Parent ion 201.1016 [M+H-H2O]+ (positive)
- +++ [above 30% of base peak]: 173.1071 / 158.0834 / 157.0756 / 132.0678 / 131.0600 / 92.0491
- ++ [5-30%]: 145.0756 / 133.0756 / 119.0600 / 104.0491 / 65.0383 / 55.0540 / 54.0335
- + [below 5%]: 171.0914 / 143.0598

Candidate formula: C12H14N2O2
Main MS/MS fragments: 173.1071 C11H13N2+, 158.0834 C10H10N2+, 157.0756 C10H9N2+, 132.0678 C8H8N2+, 131.0600 C8H7N2+
Structural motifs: carboxylic acid, benzene ring, imidazole
Structure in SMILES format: CC(C)(Cc1nc2ccccc2[nH]1)C(=O)O
Which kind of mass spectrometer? Orbitrap ID-X
CE: NCE 60%
